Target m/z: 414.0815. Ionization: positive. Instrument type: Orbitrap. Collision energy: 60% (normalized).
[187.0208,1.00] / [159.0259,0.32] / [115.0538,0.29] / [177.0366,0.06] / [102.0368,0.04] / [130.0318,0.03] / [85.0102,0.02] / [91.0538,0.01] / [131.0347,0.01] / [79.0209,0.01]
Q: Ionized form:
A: [M+H]+
Q: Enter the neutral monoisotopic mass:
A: 413.0756
Q: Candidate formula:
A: C21H19NO4S2
Q: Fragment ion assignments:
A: 187.0208 C11H7OS+, 159.0259 C10H7S+
Q: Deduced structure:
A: COc1ccc(S(=O)(=O)C2CN(C(=O)c3ccc(-c4cccs4)cc3)C2)cc1
